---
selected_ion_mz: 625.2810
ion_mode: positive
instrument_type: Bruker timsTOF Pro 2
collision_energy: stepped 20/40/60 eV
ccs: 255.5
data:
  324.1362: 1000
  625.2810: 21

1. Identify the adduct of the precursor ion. [2M+Na]+
2. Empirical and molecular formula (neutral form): C13H23N3O3S
